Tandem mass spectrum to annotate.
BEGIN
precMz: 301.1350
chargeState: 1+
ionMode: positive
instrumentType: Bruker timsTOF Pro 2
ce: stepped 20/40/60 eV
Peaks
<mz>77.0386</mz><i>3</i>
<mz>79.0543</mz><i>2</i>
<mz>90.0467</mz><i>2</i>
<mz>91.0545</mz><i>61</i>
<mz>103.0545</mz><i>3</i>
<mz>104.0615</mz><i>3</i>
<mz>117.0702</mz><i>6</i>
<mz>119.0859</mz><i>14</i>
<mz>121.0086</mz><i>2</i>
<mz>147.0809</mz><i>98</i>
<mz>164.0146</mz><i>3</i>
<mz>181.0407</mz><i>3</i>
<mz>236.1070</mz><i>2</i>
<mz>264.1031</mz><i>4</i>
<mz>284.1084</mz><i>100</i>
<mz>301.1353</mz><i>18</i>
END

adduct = [M+H]+
formula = C17H17FN2O2
smiles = CCCc1ccc(C(=O)Nc2cc(C(N)=O)ccc2F)cc1
